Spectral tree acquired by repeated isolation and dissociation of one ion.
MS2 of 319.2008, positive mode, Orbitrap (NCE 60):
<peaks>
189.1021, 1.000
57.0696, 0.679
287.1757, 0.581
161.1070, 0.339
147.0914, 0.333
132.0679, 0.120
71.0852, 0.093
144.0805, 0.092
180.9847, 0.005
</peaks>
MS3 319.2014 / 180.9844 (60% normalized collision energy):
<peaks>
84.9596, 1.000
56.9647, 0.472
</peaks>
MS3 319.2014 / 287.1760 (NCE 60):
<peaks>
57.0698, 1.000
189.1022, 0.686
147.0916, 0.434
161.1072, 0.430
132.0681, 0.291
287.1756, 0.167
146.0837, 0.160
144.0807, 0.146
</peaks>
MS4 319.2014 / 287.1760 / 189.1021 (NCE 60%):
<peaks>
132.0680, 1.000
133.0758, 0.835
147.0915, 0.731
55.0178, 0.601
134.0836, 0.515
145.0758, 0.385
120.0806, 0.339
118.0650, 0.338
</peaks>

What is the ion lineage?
C18H27N2O3+, minus CH4O gives C17H23N2O2+, minus C6H10O gives C11H13N2O+
Which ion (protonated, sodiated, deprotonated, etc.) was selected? [M+H]+. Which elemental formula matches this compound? C18H26N2O3. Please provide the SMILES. COCCN1C(=O)CCc2cc(NC(=O)CC(C)(C)C)ccc21. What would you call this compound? N-[1-(2-METHOXYETHYL)-2-OXO-1,2,3,4-TETRAHYDROQUINOLIN-6-YL]-3,3-DIMETHYLBUTANAMIDE.
